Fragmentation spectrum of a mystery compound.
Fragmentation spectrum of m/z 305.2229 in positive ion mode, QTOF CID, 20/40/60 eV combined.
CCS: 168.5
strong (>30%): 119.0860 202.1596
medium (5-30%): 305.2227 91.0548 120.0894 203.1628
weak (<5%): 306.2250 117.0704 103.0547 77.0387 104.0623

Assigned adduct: [M+H]+. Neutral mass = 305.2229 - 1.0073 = 304.2156 Da.
9 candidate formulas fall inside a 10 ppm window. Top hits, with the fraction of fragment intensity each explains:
C18H28N2O2 +1.8 ppm, 94%
C15H29FN2O3 -2.0 ppm, 6%
C11H25FN8O +6.9 ppm, 29%
On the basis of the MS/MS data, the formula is C18H28N2O2 (+1.8 ppm; 6 rings and double bonds).
Annotated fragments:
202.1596 C14H20N+, loss of C4H9NO2
119.0860 C9H11+, loss of C9H18N2O2
117.0704 C9H9+, loss of C9H20N2O2
103.0547 C8H7+, loss of C10H22N2O2
91.0548 C7H7+, loss of C11H22N2O2; benzyl/tropylium
Substructure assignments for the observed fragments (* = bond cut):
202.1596 *C1CCN(Cc2c(C)cccc2C)CC1
119.0860 *Cc1c(C)cccc1C
117.0704 *Cc1c(C)cccc1C
103.0547 *c1c(C)cccc1C
The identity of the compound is CCN(CC(=O)O)C1CCN(Cc2c(C)cccc2C)CC1, formula C18H28N2O2.
